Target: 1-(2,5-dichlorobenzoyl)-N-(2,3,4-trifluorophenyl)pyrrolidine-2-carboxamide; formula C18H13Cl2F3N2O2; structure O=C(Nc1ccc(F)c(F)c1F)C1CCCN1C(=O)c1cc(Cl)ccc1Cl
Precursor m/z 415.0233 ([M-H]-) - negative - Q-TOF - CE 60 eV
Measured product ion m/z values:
#1 m/z 106.010 (I 19)
#2 m/z 126.016 (I 5)
#3 m/z 126.034 (I 2)
#4 m/z 146.023 (I 100)
#5 m/z 154.011 (I 45)
#6 m/z 174.034 (I 3)
#7 m/z 178.008 (I 3)
#8 m/z 206.044 (I 3)
